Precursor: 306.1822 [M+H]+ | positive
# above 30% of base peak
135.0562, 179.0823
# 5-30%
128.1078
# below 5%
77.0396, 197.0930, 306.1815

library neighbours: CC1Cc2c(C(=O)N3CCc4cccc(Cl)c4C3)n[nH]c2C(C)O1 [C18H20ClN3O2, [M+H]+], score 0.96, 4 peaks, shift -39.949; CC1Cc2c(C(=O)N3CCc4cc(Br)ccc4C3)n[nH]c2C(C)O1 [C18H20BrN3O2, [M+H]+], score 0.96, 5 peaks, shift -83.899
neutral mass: 305.1739
formula: C16H23N3O3
precursor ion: C16H24N3O3+
fragments: 179.0823 C9H11N2O2+, 135.0562 C7H7N2O+, 128.1078 C7H14NO+
rdbe: 7
smiles: CC1Cc2c(C(=O)N3CC4(CCCCO4)C3)n[nH]c2C(C)O1
name: rac-2-[(5R,7S)-5,7-dimethyl-1H,4H,5H,7H-pyrano[3,4-c]pyrazole-3-carbonyl]-5-oxa-2-azaspiro[3.5]nonane
instrument: Bruker timsTOF Pro 2
collision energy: 40 eV
ccs: 175.0
